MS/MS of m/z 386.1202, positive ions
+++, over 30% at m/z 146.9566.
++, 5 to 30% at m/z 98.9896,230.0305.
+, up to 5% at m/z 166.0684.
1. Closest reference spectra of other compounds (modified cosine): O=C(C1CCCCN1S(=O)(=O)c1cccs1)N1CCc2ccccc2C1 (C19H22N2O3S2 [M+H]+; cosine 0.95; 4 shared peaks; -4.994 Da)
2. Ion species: [M+H]+
3. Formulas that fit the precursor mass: C16H23N3O4S2 (-0.2 ppm), C11H15F4N7O4 (+2.0 ppm), C8H23Cl2F2N9S (-3.4 ppm); 67 CHNOPSFCl formulas within 5 ppm
4. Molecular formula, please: C16H23N3O4S2
5. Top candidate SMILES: CC1(C)C(=O)NCCN1C(=O)C1CCCCN1S(=O)(=O)c1cccs1
6. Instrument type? Orbitrap ID-X
7. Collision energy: NCE 60%
